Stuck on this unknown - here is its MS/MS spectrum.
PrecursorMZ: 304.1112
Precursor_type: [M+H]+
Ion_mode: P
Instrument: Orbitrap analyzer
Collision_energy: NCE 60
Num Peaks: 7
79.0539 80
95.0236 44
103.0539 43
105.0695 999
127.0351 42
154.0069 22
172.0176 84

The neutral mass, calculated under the [M+H]+ assumption, is 304.1112 - 1.0073 = 303.1039 Da.
Formula: C15H17N3O2S, -0.7 ppm, RDBE 9 (one of 23 candidates at 5 ppm).
Subformula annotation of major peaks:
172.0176 C5H6N3O2S+, loss of C10H12
105.0695 C8H9+, loss of C7H9N3O2S
103.0539 C8H7+, loss of C7H11N3O2S
79.0539 C6H7+, loss of C9H11N3O2S
Which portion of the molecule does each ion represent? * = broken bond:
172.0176 *OC(=O)c1cnc(S*)nc1N
105.0695 *Cc1ccc(C)cc1
103.0539 *Cc1ccc(C)cc1
79.0539 *c1ccc(*)cc1
Candidate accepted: CCOC(=O)c1cnc(SCc2ccc(C)cc2)nc1N, C15H17N3O2S.
Exact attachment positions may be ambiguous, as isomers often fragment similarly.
